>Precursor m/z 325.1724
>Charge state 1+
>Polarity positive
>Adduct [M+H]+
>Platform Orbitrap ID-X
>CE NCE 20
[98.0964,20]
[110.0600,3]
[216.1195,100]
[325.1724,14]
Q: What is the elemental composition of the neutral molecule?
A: C17H22F2N2O2
Q: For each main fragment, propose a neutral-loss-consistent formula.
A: 216.1195 C11H16F2NO+; 98.0964 C6H12N+
Q: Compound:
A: 4-{[1-(3,3-difluorocyclobutanecarbonyl)piperidin-4-yl]methoxy}-3-methylpyridine
Q: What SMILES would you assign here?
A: C(Oc1ccncc1C)C1CCN(C(=O)C2CC(F)(F)C2)CC1
